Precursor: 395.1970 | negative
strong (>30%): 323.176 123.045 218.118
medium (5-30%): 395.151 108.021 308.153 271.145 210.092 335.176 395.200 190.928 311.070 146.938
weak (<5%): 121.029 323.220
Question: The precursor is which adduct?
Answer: [M-H]-
Question: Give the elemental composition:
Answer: C23H28N2O4
Question: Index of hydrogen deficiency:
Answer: 11
Question: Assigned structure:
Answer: COc1ccccc1OC(C)C(=O)Nc1cccc(C(=O)N2CCC(C)CC2)c1
Question: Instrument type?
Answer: Orbitrap ID-X
Question: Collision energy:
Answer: 30% (normalized)
